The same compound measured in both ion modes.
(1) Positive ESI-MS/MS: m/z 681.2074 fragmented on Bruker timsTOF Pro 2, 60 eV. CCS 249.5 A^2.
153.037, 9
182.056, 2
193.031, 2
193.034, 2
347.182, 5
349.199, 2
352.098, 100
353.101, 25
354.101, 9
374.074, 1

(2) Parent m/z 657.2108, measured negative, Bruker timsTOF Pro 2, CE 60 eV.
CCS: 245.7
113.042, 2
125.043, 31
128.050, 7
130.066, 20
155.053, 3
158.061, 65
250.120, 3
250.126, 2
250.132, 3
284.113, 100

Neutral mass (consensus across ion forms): 329.1091 from 681.2074 as [2M+Na]+, 329.1090 from 657.2108 as [2M-H]-
Q: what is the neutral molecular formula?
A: C18H19NO3S
Q: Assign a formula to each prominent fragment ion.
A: from the [2M-H]- precursor, 284.113 C17H18NOS-; 158.061 C10H8NO-; 130.066 C9H8N-; 128.050 C9H6N-; 125.043 C7H9S-
Q: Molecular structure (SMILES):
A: CCc1sc(C(=O)N2CCC(C(=O)O)c3ccccc32)cc1C
